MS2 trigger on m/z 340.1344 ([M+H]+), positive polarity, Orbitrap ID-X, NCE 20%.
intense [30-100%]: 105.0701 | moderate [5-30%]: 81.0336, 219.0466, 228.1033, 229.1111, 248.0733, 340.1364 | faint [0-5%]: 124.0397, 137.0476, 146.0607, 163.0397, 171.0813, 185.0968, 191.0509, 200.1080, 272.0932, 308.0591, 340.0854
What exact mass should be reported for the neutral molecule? 339.1271. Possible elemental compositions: C20H18FNO3 (+0.2 ppm), C7H21Cl2F2N9 (+1.8 ppm), C15H22ClN5S (-3.9 ppm); 29 CHNOPSFCl formulas within 5 ppm. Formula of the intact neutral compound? C20H18FNO3. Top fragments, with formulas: 105.0701 C8H9+; 81.0336 C5H5O+. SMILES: Cc1ccc(CNC(=O)c2ccc(COc3ccc(F)cc3)o2)cc1.
